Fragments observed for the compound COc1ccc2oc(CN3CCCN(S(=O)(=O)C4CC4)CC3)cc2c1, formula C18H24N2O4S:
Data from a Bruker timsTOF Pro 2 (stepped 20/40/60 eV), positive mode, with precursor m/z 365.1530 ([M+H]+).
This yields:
over 30%: m/z 161.0606 [C10H9O2+]
5 to 30%: m/z 118.0420 [C8H6O+] 146.0370 [C9H6O2+]
up to 5%: m/z 365.1536 [C18H25N2O4S+]
Ion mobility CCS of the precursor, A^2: 186.3
